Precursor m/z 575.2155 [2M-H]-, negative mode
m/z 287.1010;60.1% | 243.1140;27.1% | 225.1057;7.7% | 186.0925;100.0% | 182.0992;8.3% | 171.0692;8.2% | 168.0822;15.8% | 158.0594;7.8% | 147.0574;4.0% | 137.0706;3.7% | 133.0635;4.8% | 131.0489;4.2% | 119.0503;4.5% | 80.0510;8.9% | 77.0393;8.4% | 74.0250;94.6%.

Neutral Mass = 288.1110
Formula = C15H16N2O4
Diagnostic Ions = 74.0250 = glycinate
Smiles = Cc1nc(CCC(=O)NCC(=O)O)oc1-c1ccccc1
Name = 2-[3-(4-methyl-5-phenyl-1,3-oxazol-2-yl)propanamido]acetic acid
Instrument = Bruker timsTOF Pro 2
Collision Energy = 60 eV
Ccs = 230.7
